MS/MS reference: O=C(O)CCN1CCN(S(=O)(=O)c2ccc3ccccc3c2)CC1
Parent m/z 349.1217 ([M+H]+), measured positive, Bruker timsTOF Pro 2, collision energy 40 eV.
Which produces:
70.066(95)
74.060(84)
83.060(27)
84.068(39)
97.077(578)
99.093(595)
113.108(21)
115.064(279)
116.072(906)
127.055(228)
141.070(43)
157.097(22)
191.018(36)
289.101(1000)
291.098(73)
CCS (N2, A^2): 185.1
